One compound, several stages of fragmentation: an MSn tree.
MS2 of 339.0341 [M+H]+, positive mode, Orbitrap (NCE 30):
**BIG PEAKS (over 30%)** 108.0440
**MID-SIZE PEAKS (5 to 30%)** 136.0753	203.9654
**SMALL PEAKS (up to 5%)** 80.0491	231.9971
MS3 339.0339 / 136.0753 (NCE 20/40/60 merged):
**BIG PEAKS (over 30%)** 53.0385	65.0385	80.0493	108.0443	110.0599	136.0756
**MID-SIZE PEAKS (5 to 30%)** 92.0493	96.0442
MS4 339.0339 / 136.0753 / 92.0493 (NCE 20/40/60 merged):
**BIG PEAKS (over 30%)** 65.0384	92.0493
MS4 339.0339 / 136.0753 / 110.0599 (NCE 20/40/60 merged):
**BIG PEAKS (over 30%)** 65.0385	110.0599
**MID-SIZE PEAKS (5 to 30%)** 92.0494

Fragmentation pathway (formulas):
C14H16BrN2O3+, minus C6H6BrNO2 gives C8H10NO+, minus C2H4O gives C6H6N+
C14H16BrN2O3+, minus C6H6BrNO2 gives C8H10NO+, minus C2H2 gives C6H8NO+
Formula	C14H15BrN2O3
Name	5-BROMO-N-[(2-ETHOXYPYRIDIN-3-YL)METHYL]-N-METHYLFURAN-2-CARBOXAMIDE
Smiles	CCOc1ncccc1CN(C)C(=O)c1ccc(Br)o1
